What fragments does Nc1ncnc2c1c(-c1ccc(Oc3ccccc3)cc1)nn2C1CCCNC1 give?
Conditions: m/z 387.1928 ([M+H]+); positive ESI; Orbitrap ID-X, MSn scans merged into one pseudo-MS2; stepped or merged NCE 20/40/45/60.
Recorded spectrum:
# Mass	INTENSITY
56.0493	12
65.0386	25
84.0804	52
93.0335	8
181.0510	27
183.0793	7
184.0745	21
209.0461	8
287.0932	16
304.1196	100
387.1927	48
